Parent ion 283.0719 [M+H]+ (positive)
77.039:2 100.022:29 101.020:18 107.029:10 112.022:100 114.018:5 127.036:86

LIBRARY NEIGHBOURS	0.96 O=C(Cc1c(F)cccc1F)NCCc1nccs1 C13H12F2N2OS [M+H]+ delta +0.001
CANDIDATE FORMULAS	C7H12ClFN6O3 (+1.0 ppm), C13H12F2N2OS (+2.8 ppm), C14H13F2O2P (+8.9 ppm); 46 CHNOPSFCl formulas within 10 ppm
FORMULA	C13H12F2N2OS
DIAGNOSTIC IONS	77.039 = phenyl
GROUPS	amide; benzene ring; thiazole; aryl fluoride
NAME	2-(3,4-difluorophenyl)-N-[2-(1,3-thiazol-2-yl)ethyl]acetamide
SMILES	c1csc(CCNC(=O)Cc2ccc(F)c(F)c2)n1
INSTRUMENT	Bruker timsTOF Pro 2
COLLISION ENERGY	60 eV
CCS	162.6
